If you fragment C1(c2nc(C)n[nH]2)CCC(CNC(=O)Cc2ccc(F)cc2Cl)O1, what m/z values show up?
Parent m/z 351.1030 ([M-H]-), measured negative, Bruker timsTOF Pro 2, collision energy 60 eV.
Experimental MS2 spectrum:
(181.110 93) C8H13N4O-
(122.073 999)
(122.024 44)
(120.057 79) C6H6N3-
Ion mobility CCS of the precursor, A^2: 186.4
